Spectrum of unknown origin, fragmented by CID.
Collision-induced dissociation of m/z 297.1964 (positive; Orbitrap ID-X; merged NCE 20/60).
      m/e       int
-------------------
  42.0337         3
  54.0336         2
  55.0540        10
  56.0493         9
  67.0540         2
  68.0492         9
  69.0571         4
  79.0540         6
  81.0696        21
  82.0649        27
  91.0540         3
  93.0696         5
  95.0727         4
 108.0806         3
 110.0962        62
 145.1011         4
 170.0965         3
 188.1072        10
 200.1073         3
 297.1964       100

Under [M+H]+, neutral M equals 297.1964 - 1.0073 = 296.1891 Da.
Against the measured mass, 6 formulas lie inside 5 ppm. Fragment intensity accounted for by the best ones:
C19H24N2O +0.9 ppm, 100%
C9H22F2N8O +2.2 ppm, 91%
C16H25FN2O2 -3.0 ppm, 91%
C19H24N2O was retained as the molecular formula: +0.9 ppm, RDBE 9, best fragment agreement.
Main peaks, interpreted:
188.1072 C12H14NO+, loss of C7H11N
110.0962 C7H12N+, loss of C12H13NO
82.0649 C5H8N+, loss of C14H17NO
81.0696 C6H9+, loss of C13H16N2O
55.0540 C4H7+, loss of C15H18N2O
Cleavage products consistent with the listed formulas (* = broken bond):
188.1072 *N1CC2CCCc3cccc(c32)C1=O
110.0962 *C1CN2CCC1CC2
82.0649 *C1CCN(*)CC1
Hit: Palonosetron, C19H24N2O, O=C1c2cccc3c2C(CCC3)CN1C1CN2CCC1CC2
